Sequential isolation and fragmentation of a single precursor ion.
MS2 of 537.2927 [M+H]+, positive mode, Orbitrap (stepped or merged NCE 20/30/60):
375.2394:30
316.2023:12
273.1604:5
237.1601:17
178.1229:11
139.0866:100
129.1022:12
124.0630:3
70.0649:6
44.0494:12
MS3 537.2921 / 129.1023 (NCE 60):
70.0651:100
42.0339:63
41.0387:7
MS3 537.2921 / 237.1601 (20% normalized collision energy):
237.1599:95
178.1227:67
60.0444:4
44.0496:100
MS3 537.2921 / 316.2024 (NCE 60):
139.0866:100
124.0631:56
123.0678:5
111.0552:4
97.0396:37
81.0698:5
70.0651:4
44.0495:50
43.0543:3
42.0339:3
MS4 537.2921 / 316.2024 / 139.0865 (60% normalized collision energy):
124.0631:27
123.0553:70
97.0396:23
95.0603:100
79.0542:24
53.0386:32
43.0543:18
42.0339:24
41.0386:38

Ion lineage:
C26H41N4O8+, minus C20H28N2O7 gives C6H13N2O+
C26H41N4O8+, minus C13H20N2O6 gives C13H21N2O2+
C26H41N4O8+, minus C8H15NO6 gives C18H26N3O2+, minus C11H15NO gives C7H11N2O+
1. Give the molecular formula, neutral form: C26H40N4O8
2. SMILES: C(CNCCC(N)=O)COc1ccc(Cc2c(OC3OC(CO)C(O)C(O)C3O)n[nH]c2C(C)C)c(C)c1
